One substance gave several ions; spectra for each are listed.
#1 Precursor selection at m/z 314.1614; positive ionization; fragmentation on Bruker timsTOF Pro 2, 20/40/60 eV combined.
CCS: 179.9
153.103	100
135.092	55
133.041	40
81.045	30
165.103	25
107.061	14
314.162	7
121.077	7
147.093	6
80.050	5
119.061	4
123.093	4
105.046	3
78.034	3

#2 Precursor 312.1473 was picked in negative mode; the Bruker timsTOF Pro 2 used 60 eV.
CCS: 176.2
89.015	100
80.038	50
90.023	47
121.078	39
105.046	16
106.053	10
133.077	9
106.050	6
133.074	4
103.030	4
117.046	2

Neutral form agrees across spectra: 313.1541 from 314.1614 as [M+H]+; 313.1546 from 312.1473 as [M-H]-.
Give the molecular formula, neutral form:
C16H19N5O2
Major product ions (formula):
from the [M-H]- precursor, 121.078 C7H9N2-, 105.046 C6H5N2-, 90.023 C5H2N2-, 89.015 C5HN2-, 80.038 C4H4N2-
Annotation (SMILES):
Cn1c(C#N)ccc1C(=O)NCC1CCCOC1c1ccn[nH]1
